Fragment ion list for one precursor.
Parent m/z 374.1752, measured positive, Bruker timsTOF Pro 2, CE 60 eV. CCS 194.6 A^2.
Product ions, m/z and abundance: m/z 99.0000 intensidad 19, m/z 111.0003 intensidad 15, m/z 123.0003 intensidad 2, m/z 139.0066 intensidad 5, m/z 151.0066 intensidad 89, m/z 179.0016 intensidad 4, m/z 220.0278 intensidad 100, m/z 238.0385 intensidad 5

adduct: [M+H]+
neutral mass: 373.1669
precursor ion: C19H25ClN5O+
fragments: 220.0278 C10H7ClN3O+, 111.0003 C6H4Cl+
formula: C19H24ClN5O
rdbe: 10
groups: amide; secondary amine; benzene ring; piperidine; aryl chloride
smiles: c1cc(Cl)ccc1-n1nc(C(=O)N2CCC(NCC3CC3)CC2)nc1C
